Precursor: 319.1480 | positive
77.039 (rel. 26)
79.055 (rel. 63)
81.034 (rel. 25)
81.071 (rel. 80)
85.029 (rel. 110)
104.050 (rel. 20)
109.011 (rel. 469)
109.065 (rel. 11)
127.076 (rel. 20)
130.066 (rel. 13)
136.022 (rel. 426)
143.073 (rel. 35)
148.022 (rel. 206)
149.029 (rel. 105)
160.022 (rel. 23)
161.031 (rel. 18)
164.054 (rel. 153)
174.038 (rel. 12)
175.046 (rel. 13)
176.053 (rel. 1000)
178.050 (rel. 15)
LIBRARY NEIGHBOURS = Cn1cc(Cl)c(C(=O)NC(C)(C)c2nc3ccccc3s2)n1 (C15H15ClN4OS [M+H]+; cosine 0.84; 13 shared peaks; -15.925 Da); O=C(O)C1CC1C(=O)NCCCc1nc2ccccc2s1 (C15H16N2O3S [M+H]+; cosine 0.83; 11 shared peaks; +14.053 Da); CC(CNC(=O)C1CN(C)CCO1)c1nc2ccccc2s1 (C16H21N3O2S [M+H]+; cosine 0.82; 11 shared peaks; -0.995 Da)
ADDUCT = [M+H]+
CANDIDATE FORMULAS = C17H22N2O2S (+1.6 ppm), C14H23FN2O3S (-1.9 ppm), C14H20F6O (-3.5 ppm), C19H23ClO2 (+6.5 ppm); 45 CHNOPSFCl formulas within 10 ppm
FORMULA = C17H22N2O2S
FRAGMENTS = 176.053 C10H10NS+, 164.054 C9H10NS+, 149.029 C8H7NS+, 148.022 C8H6NS+, 136.022 C7H6NS+, 85.029 C4H5O2+, 81.071 C6H9+, 79.055 C6H7+
DIAGNOSTIC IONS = 77.039 = phenyl
SMILES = CC(CNC(=O)CCC1CCCO1)c1nc2ccccc2s1
NAME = N-[2-(1,3-benzothiazol-2-yl)propyl]-3-(oxolan-2-yl)propanamide
INSTRUMENT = Bruker timsTOF Pro 2
COLLISION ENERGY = 60 eV
CCS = 173.9
